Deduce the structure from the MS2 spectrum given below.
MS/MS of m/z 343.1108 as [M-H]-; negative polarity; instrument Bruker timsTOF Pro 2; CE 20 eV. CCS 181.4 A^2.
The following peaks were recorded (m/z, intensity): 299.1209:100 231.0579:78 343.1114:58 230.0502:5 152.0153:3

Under [M-H]-, neutral M equals 343.1108 + 1.0073 = 344.1181 Da.
formula_candidates=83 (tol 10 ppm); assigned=C18H17FN2O4; error=+2.4 ppm; rdbe=11
How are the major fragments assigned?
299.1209 C17H16FN2O2-, loss of carbon dioxide (CO2)
231.0579 C12H8FN2O2-, loss of C6H8O2
230.0502 C12H7FN2O2-, loss of C6H9O2
Here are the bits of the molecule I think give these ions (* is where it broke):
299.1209 *c1cncc(C(=O)Nc2ccc(F)cc2OC2CCCC2)c1
231.0579 *Oc1cc(F)ccc1NC(=O)c1cncc(*)c1
230.0502 *Oc1cc(F)ccc1NC(=O)c1cncc(*)c1
The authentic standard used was 5-{[2-(cyclopentyloxy)-4-fluorophenyl]carbamoyl}pyridine-3-carboxylic acid, C18H17FN2O4, SMILES O=C(O)c1cncc(C(=O)Nc2ccc(F)cc2OC2CCCC2)c1.
Heads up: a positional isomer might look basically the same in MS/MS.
